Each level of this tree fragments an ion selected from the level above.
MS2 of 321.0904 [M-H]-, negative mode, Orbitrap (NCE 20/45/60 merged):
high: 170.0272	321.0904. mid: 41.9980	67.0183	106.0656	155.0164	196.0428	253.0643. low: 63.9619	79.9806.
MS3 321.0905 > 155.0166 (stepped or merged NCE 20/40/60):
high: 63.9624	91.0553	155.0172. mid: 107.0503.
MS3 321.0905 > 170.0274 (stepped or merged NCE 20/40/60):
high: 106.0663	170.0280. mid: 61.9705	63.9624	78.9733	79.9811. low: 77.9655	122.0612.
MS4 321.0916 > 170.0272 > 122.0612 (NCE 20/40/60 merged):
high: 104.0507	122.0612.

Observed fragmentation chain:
C15H17N2O4S- -(C8H10N2O2)-> C7H7O2S-
C15H17N2O4S- -(C8H9NO2)-> C7H8NO2S- -(OS)-> C7H8NO-
formula: C15H18N2O4S
smiles: c1ccoc1C(=O)NCCCNS(=O)(=O)c1ccc(C)cc1
name: N-(3-{[(4-methylphenyl)sulfonyl]amino}propyl)-2-furamide
